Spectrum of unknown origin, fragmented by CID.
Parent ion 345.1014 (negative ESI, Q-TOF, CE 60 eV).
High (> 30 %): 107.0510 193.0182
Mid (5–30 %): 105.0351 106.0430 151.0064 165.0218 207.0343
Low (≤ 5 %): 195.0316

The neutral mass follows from [M-H]- as 345.1014 + 1.0073 = 346.1087 Da.
Accurate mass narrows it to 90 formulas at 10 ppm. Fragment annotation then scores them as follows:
C15H22O7S +0.2 ppm, 100%
C18H19ClN2O3 +0.7 ppm, 100%
C17H19N2O4P +1.3 ppm, 100%
Both C18H19ClN2O3 and C15H22O7S account for the product ions equally. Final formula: C18H19ClN2O3 (+0.7 ppm, RDBE 10).
Sub-formulas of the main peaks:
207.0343 C10H8ClN2O-, loss of C8H10O2
195.0316 C9H8ClN2O-, loss of C9H10O2
193.0182 C9H6ClN2O-, loss of C9H12O2
165.0218 C8H6ClN2-, loss of C10H12O3
151.0064 C7H4ClN2-, loss of C11H14O3
107.0510 C7H7O-, loss of C11H11ClN2O2
105.0351 C7H5O-, loss of C11H13ClN2O2
Matched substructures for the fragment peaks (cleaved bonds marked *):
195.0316 *CCNC(=O)c1cc(N*)ccc1Cl
193.0182 *CCNC(=O)c1cc(N*)ccc1Cl
107.0510 *Oc1ccc(C)cc1
105.0351 *Oc1ccc(C)cc1
Correct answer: CC(=O)Nc1ccc(Cl)c(C(=O)NCCOc2ccc(C)cc2)c1 with formula C18H19ClN2O3
